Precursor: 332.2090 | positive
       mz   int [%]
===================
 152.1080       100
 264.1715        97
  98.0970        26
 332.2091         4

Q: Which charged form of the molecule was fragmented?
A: [M+H]+
Q: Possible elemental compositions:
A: C17H25N5O2 (+2.7 ppm), C17H33NOS2 (+4.1 ppm), C12H26ClN9 (+5.3 ppm); 16 CHNOPSFCl formulas within 10 ppm
Q: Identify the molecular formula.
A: C17H25N5O2
Q: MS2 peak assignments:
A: 264.1715 C14H22N3O2+, 152.1080 C9H14NO+, 98.0970 C6H12N+
Q: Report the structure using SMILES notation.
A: c1(CCC)noc(CCC(=O)N2CCCCC2Cn2cccn2)n1
Q: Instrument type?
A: Bruker timsTOF Pro 2
Q: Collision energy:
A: 20/40/60 eV combined
Q: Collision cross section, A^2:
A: 176.6
